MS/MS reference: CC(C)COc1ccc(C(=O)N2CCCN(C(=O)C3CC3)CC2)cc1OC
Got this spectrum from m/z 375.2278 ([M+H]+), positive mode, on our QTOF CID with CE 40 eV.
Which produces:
mz,intensity
123.0442,60
151.0394,999
207.1017,52
CCS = 195.7
